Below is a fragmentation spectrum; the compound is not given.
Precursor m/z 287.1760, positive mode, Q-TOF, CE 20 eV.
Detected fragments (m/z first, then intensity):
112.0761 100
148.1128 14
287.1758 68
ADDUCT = [M+H]+
NEUTRAL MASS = 286.1681
FRAGMENTS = 148.1128 C10H14N+, 112.0761 C6H10NO+
FORMULA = C17H22N2O2
SMILES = CN1C(=O)CCCC1C(=O)N1CCCc2ccccc2C1
